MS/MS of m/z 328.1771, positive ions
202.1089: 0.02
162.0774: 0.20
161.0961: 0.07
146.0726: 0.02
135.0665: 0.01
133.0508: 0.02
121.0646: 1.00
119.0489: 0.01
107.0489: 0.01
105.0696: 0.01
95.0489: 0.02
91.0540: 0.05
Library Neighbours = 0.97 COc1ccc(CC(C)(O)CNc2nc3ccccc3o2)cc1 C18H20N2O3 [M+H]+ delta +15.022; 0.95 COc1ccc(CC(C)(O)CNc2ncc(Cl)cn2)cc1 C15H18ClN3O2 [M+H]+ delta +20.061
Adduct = [M+H]+
Formula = C17H21N5O2
Fragments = 162.0774 C7H8N5+, 161.0961 C11H13O+, 121.0646 C8H9O+, 91.0540 C7H7+
Groups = alcohol; methoxy; benzene ring; imidazole; pyrimidine
Smiles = COc1ccc(CC(C)(O)CNc2ncnc3c2ncn3C)cc1
Instrument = Orbitrap ID-X
Collision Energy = NCE 60%
